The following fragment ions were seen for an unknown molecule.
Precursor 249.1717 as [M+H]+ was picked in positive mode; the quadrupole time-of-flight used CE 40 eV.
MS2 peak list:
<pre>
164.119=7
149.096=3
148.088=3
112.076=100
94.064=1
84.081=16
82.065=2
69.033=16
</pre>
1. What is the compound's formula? C13H20N4O
2. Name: 1-{2-[(3,6-dimethylpyrazin-2-yl)(methyl)amino]ethyl}pyrrolidin-2-one
3. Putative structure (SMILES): Cc1cnc(C)c(N(C)CCN2CCCC2=O)n1
